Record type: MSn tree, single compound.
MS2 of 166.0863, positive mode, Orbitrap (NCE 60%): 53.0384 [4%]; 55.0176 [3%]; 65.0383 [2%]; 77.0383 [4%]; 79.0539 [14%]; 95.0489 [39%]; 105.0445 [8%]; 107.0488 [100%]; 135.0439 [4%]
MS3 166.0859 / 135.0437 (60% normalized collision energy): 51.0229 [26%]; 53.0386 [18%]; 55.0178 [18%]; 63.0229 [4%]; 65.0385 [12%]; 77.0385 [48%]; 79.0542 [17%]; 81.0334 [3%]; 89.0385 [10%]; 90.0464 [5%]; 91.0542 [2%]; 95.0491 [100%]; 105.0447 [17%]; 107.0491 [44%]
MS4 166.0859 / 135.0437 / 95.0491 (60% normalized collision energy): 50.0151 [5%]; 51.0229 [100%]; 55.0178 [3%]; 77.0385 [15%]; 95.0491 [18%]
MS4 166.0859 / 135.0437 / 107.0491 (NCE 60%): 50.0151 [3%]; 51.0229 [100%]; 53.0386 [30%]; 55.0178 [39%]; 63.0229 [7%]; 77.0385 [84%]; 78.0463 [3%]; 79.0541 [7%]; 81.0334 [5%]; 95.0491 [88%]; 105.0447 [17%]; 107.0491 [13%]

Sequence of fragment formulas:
C9H12NO2+, minus CH5N gives C8H7O2+, minus C2O gives C6H7O+
C9H12NO2+, minus CH5N gives C8H7O2+, minus CO gives C7H7O+
- Adduct: [M+H]+
- Formula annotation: C9H11NO2
- Write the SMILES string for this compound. CNCc1ccc(C(=O)O)cc1
